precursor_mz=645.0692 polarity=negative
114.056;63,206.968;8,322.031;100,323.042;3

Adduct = [2M-H]-
Formula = C15H14ClNO3S
Smiles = O=C(O)C1CCCN1C(=O)Cc1csc2ccc(Cl)cc12
Name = 1-[2-(5-chloro-1-benzothiophen-3-yl)acetyl]pyrrolidine-2-carboxylic acid
Instrument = Bruker timsTOF Pro 2
Collision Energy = 20/40/60 eV combined
Ccs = 237.8
